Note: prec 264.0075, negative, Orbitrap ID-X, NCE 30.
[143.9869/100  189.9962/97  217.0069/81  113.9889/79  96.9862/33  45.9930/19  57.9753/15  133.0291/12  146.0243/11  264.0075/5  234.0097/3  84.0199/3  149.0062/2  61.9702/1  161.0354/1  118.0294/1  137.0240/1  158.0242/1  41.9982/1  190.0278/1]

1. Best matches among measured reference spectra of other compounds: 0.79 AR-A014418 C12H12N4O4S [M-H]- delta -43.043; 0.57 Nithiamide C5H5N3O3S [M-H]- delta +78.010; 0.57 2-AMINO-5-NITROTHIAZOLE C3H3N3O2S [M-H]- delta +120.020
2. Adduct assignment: [M-H]-
3. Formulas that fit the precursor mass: C5H7F4N3O3S (+1.3 ppm), C13H4ClN5 (-2.8 ppm), C10H7N3O4S (-3.6 ppm); 19 CHNOPSFCl formulas within 5 ppm
4. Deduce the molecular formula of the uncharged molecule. C10H7N3O4S
5. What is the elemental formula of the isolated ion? C10H6N3O4S-
6. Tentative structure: O=C(Nc1ncc([N+](=O)[O-])s1)c1ccccc1O
7. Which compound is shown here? Tizoxanide
